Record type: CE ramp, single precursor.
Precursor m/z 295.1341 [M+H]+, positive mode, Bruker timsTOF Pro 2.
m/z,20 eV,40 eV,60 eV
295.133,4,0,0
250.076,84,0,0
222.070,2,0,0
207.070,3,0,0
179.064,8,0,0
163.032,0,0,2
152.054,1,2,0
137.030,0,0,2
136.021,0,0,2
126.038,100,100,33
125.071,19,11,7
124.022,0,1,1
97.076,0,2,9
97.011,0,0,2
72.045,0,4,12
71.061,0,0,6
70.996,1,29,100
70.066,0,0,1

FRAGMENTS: 250.076 C10H12N5OS+; 126.038 C6H8NS+; 72.045 C3H6NO+
FORMULA: C12H18N6OS
SMILES: CCc1nc(Cn2cc(CNC(=O)N(C)C)nn2)cs1
NAME: 1-({1-[(2-ethyl-1,3-thiazol-4-yl)methyl]-1H-1,2,3-triazol-4-yl}methyl)-3,3-dimethylurea
